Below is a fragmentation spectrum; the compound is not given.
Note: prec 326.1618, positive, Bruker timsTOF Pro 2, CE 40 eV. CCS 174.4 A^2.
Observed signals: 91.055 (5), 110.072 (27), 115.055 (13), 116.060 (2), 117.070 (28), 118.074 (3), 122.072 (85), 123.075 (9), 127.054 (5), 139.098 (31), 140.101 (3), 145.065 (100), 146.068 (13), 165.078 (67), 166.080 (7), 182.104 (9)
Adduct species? [M+H]+. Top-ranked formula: C17H19N5O2. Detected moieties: urea; benzene ring; furan. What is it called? 1-[1-(1-benzofuran-2-yl)ethyl]-3-({5H,6H,7H-pyrrolo[2,1-c][1,2,4]triazol-3-yl}methyl)urea. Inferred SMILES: CC(NC(=O)NCc1nnc2n1CCC2)c1cc2ccccc2o1.
